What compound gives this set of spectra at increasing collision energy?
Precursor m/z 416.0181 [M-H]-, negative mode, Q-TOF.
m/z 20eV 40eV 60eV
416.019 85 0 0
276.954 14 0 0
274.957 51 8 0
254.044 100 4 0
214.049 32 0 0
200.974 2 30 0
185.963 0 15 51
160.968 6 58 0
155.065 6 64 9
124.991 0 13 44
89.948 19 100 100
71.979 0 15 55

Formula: C15H17Cl2N5OS2
Smiles: c1(NC(=O)CSc2nnc(NC3CCCCC3)s2)ncc(Cl)cc1Cl
Name: 2-{[5-(cyclohexylamino)-1,3,4-thiadiazol-2-yl]sulfanyl}-N-(3,5-dichloropyridin-2-yl)acetamide
